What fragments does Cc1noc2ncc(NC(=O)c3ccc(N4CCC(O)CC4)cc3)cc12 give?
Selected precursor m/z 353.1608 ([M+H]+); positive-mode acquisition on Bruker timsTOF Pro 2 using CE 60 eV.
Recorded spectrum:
[132.045, 100]
[104.050, 59]
[204.102, 51]
[105.058, 38]
[132.081, 37]
[158.097, 33]
[117.058, 33]
[130.065, 28]
